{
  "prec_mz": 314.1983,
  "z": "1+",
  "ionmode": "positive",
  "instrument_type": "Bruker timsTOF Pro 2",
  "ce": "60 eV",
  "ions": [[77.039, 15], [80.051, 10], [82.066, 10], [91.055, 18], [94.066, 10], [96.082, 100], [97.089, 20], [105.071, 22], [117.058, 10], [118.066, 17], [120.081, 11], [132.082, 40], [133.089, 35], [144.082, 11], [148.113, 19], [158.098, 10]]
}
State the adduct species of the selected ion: [M+H]+. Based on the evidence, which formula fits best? C17H23N5O. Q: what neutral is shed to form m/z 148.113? C7H10N4O. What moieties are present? amide, tertiary amine, benzene ring, pyrrolidine. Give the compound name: N-(2,4-dimethylphenyl)-2-[3-(1H-1,2,3-triazol-1-yl)pyrrolidin-1-yl]propanamide. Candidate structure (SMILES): C1CC(n2ccnn2)CN1C(C)C(=O)Nc1ccc(C)cc1C.
